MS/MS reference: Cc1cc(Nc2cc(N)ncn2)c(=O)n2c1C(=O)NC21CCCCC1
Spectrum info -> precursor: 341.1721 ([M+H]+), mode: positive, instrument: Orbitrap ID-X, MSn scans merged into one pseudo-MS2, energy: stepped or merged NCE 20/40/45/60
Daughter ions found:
45.0449 <0.141> | 51.0230 <0.049> = C4H3+ | 63.0230 <0.061> = C5H3+ | 67.0291 <0.273> | 68.0495 <0.074> = C4H6N+ | 78.0339 <0.123> = C5H4N+ | 90.0339 <0.080> = C6H4N+ | 95.0605 <0.143> = C5H7N2+ | 110.0601 <0.061> = C6H8NO+ | 117.0449 <0.124> = C7H5N2+ |
119.0606 <0.045> = C7H7N2+ | 134.0714 <0.096> = C7H8N3+ | 135.0554 <0.074> = C7H7N2O+ | 144.0558 <0.183> = C8H6N3+ | 161.0823 <0.322> | 188.0934 <1.000> = C9H10N5+ | 189.0775 <0.096> | 216.0885 <0.516> = C10H10N5O+ | 262.0940 <0.065> | 341.1722 <0.321> = C17H21N6O2+
